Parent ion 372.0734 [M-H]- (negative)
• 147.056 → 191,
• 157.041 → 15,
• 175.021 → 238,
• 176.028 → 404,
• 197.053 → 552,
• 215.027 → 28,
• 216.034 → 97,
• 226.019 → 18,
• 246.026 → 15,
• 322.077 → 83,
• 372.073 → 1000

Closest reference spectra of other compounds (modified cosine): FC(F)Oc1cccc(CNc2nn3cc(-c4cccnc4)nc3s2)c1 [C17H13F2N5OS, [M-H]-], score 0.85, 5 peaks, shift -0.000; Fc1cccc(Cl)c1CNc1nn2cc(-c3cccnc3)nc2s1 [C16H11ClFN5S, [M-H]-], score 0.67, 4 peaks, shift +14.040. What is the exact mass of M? 373.0809. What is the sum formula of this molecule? C17H13F2N5OS. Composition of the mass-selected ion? C17H12F2N5OS-. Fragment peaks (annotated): 322.077 C16H12N5OS-; 216.034 C9H6N5S-. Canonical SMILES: FC(F)Oc1ccccc1CNc1nn2cc(-c3cccnc3)nc2s1. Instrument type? Bruker timsTOF Pro 2. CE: 20 eV. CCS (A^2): 185.8.
